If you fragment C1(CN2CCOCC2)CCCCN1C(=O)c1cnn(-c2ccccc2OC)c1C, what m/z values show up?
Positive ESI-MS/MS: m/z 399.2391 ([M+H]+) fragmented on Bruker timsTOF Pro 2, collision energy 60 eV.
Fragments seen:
Major (above 30% of base peak) at m/z 200.059 [C11H8N2O2+],201.066 [C11H9N2O2+],215.082 [C12H11N2O2+].
Moderate (5-30%) at m/z 172.064 [C10H8N2O+],183.056 [C11H7N2O+],296.139 [C17H18N3O2+],312.170 [C18H22N3O2+].
Minor (below 5%) at m/z 134.061 [C8H8NO+],143.060 [C9H7N2+],144.068 [C9H8N2+],146.061,148.076 [C9H10NO+],160.040,187.087 [C11H11N2O+],242.092 [C13H12N3O2+],280.143,282.124 [C16H16N3O2+],297.144.
